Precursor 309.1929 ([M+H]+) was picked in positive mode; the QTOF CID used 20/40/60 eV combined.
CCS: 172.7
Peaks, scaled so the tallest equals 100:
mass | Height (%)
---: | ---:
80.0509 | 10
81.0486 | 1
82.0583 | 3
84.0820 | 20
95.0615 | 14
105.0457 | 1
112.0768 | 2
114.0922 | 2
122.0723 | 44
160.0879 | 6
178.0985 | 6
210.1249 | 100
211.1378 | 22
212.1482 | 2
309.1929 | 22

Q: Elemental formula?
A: C15H24N4O3
Q: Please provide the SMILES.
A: CCc1nc(CN2CC(OC)CC2C(=O)N2CCCC2)no1
